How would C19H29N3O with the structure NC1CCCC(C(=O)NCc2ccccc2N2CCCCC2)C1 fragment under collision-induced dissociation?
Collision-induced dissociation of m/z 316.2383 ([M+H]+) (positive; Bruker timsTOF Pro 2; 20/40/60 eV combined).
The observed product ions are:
81.070, Intensität 42 C6H9+
91.054, Intensität 76 C7H7+
109.065, Intensität 38 C7H9O+
118.065, Intensität 184 C8H8N+
126.092, Intensität 80 C7H12NO+
130.066, Intensität 43 C9H8N+
131.073, Intensität 66 C9H9N+
146.097, Intensität 174 C10H12N+
162.128, Intensität 139 C11H16N+
174.128, Intensität 999 C12H16N+
299.212, Intensität 39 C19H27N2O+
316.239, Intensität 581 C19H30N3O+
CCS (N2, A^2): 179.6
